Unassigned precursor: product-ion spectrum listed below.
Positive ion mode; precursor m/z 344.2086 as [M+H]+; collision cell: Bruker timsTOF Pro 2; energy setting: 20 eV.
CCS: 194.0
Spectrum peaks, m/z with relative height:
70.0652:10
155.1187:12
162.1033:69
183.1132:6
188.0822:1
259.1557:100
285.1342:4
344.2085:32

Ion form [M+H]+; neutral M computed as 344.2086 - 1.0073 = 343.2013.
Neutral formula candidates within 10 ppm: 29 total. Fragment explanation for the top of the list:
C9H27FN9O2P +1.1 ppm, 97%
C18H25N5O2 +1.5 ppm, 100%
C16H30N3O3P -3.4 ppm, 99%
C13H26ClN9 +3.9 ppm, 94%
C13H25F4N5O +5.2 ppm, 96%
Coverage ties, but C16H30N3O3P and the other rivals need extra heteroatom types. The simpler C18H25N5O2 is right (+1.5 ppm; RDBE 9).
MS2 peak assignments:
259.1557 C14H19N4O+, loss of C4H7NO
183.1132 C9H15N2O2+, loss of C9H11N3
162.1033 C9H12N3+, loss of C9H14N2O2
155.1187 C8H15N2O+, loss of C10H11N3O
70.0652 C4H8N+, loss of C14H18N4O2; pyrrolinium (proline/pyrrolidine immonium)
Fragment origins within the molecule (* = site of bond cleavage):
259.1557 *N1CCCC1C(=O)Nc1ccc2c(c1)nc(C)n2C
183.1132 *C(=O)C1CCCN1C(=O)NC(C)C
162.1033 *Nc1ccc2c(c1)nc(C)n2C
155.1187 *C1CCCN1C(=O)NC(C)C
Record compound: (2S)-N2-(1,2-dimethyl-1H-1,3-benzodiazol-5-yl)-N1-(propan-2-yl)pyrrolidine-1,2-dicarboxamide [C18H25N5O2] Cc1nc2cc(NC(=O)C3CCCN3C(=O)NC(C)C)ccc2n1C
